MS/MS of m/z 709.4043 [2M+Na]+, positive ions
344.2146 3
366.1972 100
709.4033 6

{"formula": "C17H27F2N3O2", "rdbe": "5", "instrument": "Bruker timsTOF Pro 2", "collision_energy": "20 eV", "ccs": "254.9"}
